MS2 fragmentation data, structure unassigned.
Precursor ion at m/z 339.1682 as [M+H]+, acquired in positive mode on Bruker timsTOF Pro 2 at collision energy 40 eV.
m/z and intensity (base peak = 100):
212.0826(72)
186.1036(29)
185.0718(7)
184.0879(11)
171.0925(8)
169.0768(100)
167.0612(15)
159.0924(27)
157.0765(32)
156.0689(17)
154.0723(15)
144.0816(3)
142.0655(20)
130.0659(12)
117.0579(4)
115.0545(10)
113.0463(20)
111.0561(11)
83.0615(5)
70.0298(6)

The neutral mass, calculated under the [M+H]+ assumption, is 339.1682 - 1.0073 = 338.1609 Da.
There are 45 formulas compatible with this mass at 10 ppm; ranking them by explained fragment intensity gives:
C16H18N8O +1.7 ppm, 94%
C13H19FN8O2 -1.7 ppm, 77%
C14H23N6O2P -3.2 ppm, 73%
C13H22N8OS -8.3 ppm, 73%
C20H22N2O3 -6.3 ppm, 63%
In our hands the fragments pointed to C16H18N8O: +1.7 ppm, RDBE 12.
Explaining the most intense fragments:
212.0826 C12H10N3O+, loss of C4H9N5
186.1036 C11H12N3+, loss of C5H7N5O
169.0768 C11H9N2+, loss of C5H10N6O
167.0612 C11H7N2+, loss of C5H12N6O
159.0924 C10H11N2+, loss of C6H8N6O
157.0765 C10H9N2+, loss of C6H10N6O
156.0689 C10H8N2+, loss of C6H11N6O
154.0723 C5H8N5O+, loss of C11H11N3
142.0655 C10H8N+, loss of C6H11N7O
Assign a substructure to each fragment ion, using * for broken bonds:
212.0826 *C(=O)N1Cc2cnn(-c3ccccc3)c2C1
186.1036 *N1Cc2cnn(-c3ccccc3)c2C1
169.0768 *Cc1cnn(-c2ccccc2)c1C*
167.0612 *Cc1cnn(-c2ccccc2)c1C*
What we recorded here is N-[1-(1-methyl-1H-1,2,3,4-tetrazol-5-yl)ethyl]-1-phenyl-1H,4H,5H,6H-pyrrolo[3,4-c]pyrazole-5-carboxamide, with formula C16H18N8O and SMILES CC(NC(=O)N1Cc2cnn(-c3ccccc3)c2C1)c1nnnn1C.
